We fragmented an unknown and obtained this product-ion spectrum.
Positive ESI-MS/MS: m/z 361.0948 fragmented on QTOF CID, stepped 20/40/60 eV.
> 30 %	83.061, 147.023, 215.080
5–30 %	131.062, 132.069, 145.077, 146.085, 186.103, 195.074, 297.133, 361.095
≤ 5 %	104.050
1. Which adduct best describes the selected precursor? [M+H]+
2. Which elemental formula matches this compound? C14H15F3N4O2S
3. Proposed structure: O=S(=O)(c1cn(C)cn1)N1CCN(CC(F)(F)F)c2ccccc21
